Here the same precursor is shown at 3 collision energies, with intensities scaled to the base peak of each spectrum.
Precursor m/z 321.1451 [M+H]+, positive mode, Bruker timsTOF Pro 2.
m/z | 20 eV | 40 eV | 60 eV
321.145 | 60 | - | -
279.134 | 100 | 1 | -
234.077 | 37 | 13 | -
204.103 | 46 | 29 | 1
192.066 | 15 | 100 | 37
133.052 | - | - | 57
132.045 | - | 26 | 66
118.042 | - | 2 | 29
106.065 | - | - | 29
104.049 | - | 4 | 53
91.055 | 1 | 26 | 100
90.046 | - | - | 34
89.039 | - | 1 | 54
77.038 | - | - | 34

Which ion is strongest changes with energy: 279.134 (C14H19N2O4+) at the low end, 91.055 (C7H7+) at the high end.
1. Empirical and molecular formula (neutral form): C16H20N2O5
2. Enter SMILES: CC(=O)OCC(=O)NCc1ccc(C(=O)N2CCOCC2)cc1
3. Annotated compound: ({[4-(morpholine-4-carbonyl)phenyl]methyl}carbamoyl)methyl acetate
